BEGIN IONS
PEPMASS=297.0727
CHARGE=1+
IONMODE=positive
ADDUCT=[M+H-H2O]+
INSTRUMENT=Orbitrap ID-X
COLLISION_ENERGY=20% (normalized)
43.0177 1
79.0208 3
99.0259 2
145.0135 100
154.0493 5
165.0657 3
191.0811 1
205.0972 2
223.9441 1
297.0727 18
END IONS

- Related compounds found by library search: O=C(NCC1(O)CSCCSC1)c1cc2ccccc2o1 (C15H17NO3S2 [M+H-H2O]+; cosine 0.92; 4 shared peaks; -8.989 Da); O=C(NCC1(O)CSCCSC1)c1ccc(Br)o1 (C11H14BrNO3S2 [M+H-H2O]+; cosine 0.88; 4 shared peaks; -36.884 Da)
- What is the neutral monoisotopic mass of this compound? 314.0759
- Which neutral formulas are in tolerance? C13H18N2O3S2 (+0.3 ppm), C15H17Cl2FN2 (+2.2 ppm), C7H16Cl2N8O2 (-4.3 ppm), C11H23O4PS2 (-4.9 ppm), C12H13F2N4O2P (+5.0 ppm); 34 CHNOPSFCl formulas within 5 ppm
- Based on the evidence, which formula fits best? C13H18N2O3S2
- Fragmentation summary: 145.0135 C6H9S2+
- Neutral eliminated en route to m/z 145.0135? C7H8N2O2
- Propose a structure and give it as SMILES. Cn1cccc(C(=O)NCC2(O)CSCCSC2)c1=O
- Name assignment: N-[(6-hydroxy-1,4-dithiepan-6-yl)methyl]-1-methyl-2-oxo-1,2-dihydropyridine-3-carboxamide
